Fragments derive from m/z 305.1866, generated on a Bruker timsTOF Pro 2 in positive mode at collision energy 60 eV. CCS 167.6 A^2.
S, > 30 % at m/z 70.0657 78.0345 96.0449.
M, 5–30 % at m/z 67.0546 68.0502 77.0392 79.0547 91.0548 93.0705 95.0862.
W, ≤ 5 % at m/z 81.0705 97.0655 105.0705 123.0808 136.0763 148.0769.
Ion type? [M+H]+. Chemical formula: C17H24N2O3. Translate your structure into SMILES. O=C(CCC1CCOCC1)N1CCC(Oc2ccccn2)C1.
